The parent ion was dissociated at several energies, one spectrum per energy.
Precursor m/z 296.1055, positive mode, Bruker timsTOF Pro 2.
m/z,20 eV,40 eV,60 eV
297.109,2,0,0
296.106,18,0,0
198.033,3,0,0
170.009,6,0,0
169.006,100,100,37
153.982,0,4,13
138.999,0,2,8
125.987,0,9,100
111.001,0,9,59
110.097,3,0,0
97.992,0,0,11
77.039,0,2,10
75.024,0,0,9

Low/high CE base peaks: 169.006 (C8H6ClO2+) / 125.987 (C6H3ClO+).
adduct	[M+H]+
fragments	169.006 C8H6ClO2+; 153.982 C7H3ClO2+; 125.987 C6H3ClO+; 111.001 C6H4Cl+; 97.992 C5H3Cl+; 77.039 C6H5+
formula	C15H18ClNO3
smiles	c1cc(Cl)cc(OC)c1C(=O)N1CCC12CCCOC2
